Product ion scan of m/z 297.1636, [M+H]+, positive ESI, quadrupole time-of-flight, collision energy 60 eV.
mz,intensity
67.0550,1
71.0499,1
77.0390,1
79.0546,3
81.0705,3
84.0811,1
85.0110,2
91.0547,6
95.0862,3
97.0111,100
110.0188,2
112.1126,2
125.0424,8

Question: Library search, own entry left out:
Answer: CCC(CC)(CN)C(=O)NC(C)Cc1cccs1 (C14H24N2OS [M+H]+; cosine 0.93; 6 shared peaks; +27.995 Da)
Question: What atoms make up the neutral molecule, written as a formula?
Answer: C15H24N2O2S
Question: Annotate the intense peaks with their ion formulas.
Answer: 125.0424 C7H9S+; 97.0111 C5H5S+; 95.0862 C7H11+; 91.0547 C7H7+; 81.0705 C6H9+
Question: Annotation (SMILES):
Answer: CCC(NC(=O)N1CCCC1(CC)CO)c1cccs1
